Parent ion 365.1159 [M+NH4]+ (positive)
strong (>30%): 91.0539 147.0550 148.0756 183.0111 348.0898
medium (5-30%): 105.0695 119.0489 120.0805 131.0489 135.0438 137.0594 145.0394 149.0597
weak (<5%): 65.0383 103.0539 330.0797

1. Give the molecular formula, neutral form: C17H17NO5S
2. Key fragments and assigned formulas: 348.0898 C17H18NO5S+, 183.0111 C8H7O3S+, 148.0756 C9H10NO+
3. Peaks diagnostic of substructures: 91.0539 = benzyl/tropylium
4. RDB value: 10
5. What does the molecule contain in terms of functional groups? carboxylic acid; sulfonamide; benzene ring
6. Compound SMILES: O=C(O)c1cccc(CCNS(=O)(=O)c2ccc3c(c2)CCO3)c1
7. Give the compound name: 3-[2-(2,3-dihydro-1-benzofuran-5-sulfonamido)ethyl]benzoic acid
8. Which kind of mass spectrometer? Orbitrap ID-X
9. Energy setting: stepped or merged NCE 15/20/60
